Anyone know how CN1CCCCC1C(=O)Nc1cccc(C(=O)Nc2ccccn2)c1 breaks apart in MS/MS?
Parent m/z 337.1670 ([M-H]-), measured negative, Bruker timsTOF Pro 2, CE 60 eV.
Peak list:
large:
91.043,141.104,211.074
medium:
92.050,93.048,210.066,169.077
small:
119.024
CCS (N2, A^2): 196.0
